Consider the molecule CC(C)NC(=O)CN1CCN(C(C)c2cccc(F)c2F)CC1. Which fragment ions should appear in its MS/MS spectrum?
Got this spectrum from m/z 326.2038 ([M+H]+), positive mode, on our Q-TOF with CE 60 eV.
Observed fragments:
70.065 <210> [C4H8N+]
75.023 <162> [C6H3+]
91.054 <197> [C7H7+]
99.092 <511> [C5H11N2+]
101.039 <999> [C8H5+]
115.036 <204> [C6H5F2+]
121.045 <417> [C8H6F+]
141.052 <857> [C8H7F2+]
